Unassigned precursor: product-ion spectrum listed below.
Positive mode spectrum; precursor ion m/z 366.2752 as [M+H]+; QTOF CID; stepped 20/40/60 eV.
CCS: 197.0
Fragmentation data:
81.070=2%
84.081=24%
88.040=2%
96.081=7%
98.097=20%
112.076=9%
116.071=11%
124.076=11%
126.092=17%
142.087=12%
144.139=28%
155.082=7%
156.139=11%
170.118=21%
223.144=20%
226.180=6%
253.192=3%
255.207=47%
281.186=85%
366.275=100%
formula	C20H35N3O3
smiles	CCOCC1CCCN(C(=O)C2CCCN(C(=O)NC3CCCC3)C2)C1
name	N-cyclopentyl-3-[3-(ethoxymethyl)piperidine-1-carbonyl]piperidine-1-carboxamide
